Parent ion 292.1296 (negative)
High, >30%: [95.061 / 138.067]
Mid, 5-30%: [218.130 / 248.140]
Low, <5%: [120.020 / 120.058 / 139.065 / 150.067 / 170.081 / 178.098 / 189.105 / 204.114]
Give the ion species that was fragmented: [M-H]-
Neutral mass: 293.1376
Suggest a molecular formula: C14H19N3O4
Key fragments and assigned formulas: 248.140 C13H18N3O2-, 218.130 C12H16N3O-, 204.114 C11H14N3O-, 178.098 C9H12N3O-, 170.081 C8H12NO3-, 138.067 C6H8N3O-, 95.061 C5H7N2-
SMILES: CCc1cc(C(=O)N2CC3COCCC3(C(=O)O)C2)n[nH]1
MS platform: Bruker timsTOF Pro 2
Energy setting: 40 eV
Collision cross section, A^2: 171.1
